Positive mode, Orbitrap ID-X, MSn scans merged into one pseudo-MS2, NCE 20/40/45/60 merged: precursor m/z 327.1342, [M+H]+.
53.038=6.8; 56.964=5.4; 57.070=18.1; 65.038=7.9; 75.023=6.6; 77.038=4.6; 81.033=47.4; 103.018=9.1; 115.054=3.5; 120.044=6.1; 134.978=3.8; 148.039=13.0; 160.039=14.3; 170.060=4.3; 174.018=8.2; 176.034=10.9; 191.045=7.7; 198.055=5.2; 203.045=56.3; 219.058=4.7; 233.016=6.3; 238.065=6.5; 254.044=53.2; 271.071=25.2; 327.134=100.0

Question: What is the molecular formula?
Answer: C18H18N2O4
Question: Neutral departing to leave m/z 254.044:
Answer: C4H11N
Question: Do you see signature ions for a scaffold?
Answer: 57.070 = butyl cation
Question: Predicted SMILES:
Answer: C(NC(=O)c1ccc2c(c1)C(=O)N(Cc1ccco1)C2=O)C(C)C
